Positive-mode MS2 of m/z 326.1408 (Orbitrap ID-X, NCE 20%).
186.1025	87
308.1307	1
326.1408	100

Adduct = [M+H]+
Formula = C17H16FN5O
Groups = amide; benzene ring; pyridine; aryl fluoride
Smiles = Cn1c(CCNC(=O)c2ccc(F)cn2)nnc1-c1ccccc1
